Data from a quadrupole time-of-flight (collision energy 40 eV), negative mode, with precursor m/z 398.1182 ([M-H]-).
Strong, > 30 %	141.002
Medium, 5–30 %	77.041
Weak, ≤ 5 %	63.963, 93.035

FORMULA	C20H21N3O4S
SMILES	O=C(c1ccc(CS(=O)(=O)c2ccccc2)o1)N1CCCCC1c1ncc[nH]1
